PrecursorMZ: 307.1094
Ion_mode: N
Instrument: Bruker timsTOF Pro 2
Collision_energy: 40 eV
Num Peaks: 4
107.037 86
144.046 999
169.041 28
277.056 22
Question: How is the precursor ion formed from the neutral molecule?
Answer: [M-H]-
Question: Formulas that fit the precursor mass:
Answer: C11H22ClN4O2P (-0.7 ppm), C18H16N2O3 (+1.9 ppm), C10H20N4O5S (+4.0 ppm); 45 CHNOPSFCl formulas within 10 ppm
Question: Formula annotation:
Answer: C18H16N2O3
Question: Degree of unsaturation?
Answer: 12
Question: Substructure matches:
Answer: amide; benzene ring; pyridine
Question: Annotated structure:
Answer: c1c(NC(=O)c2c[nH]c(=O)c3ccccc23)cccc1OCC
